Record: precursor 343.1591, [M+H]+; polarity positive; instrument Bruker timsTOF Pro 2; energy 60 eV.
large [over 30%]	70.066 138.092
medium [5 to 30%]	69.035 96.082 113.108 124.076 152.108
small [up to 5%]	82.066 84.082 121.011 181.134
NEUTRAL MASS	342.1514
FORMULA	C18H22N4OS
FRAGMENTS	138.092 C8H12NO+; 113.108 C6H13N2+; 70.066 C4H8N+
RDBE	10
GROUPS	amide; tertiary amine; benzene ring; piperidine
SMILES	O=C(NC1CCN(Cc2nnc(-c3ccccc3)s2)CC1)C1CC1
